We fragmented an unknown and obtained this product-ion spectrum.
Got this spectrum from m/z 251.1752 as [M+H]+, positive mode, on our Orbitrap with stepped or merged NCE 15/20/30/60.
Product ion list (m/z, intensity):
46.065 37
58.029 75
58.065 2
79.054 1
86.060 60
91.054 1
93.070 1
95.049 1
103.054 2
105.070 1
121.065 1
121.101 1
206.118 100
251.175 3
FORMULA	C14H22N2O2
SMILES	CCN(C)C(=O)Oc1cccc(C(C)N(C)C)c1
NAME	rivastigmine
